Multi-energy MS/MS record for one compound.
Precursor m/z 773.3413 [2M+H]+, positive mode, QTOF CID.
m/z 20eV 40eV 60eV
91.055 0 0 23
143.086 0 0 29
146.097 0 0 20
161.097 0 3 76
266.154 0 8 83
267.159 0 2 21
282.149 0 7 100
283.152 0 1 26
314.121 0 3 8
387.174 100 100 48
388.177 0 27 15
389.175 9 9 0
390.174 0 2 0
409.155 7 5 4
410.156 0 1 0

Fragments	266.154 C18H20NO+, 161.097 C11H13O+, 146.097 C10H12N+, 143.086 C11H11+, 91.055 C7H7+
Formula	C21H26N2O3S
Name	N-{[4-(cyclopropylsulfamoyl)phenyl]methyl}-2-(2-methylpropyl)benzamide
Smiles	CC(C)Cc1ccccc1C(=O)NCc1ccc(S(=O)(=O)NC2CC2)cc1
